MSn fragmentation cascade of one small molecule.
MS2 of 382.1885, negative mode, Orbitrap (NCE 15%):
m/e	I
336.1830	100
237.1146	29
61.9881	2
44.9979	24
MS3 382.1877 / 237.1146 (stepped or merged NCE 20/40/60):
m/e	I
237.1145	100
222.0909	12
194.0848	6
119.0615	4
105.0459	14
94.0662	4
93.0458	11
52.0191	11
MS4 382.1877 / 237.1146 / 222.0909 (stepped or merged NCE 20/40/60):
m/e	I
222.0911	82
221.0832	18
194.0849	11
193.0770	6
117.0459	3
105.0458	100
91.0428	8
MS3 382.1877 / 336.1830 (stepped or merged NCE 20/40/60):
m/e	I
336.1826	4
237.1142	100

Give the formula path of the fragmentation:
C20H24N5O3-, minus C6H11NO3 gives C14H13N4-, minus CH3 gives C13H10N4-
C20H24N5O3-, minus CH2O2 gives C19H22N5O-
Which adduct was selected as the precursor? [M+HCOO]-. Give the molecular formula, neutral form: C19H23N5O. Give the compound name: N-BUTYL-2-{5,7-DIMETHYL-2-PHENYL-[1,2,4]TRIAZOLO[1,5-A]PYRIMIDIN-6-YL}ACETAMIDE. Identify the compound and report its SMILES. CCCCNC(=O)Cc1c(C)nc2nc(-c3ccccc3)nn2c1C.
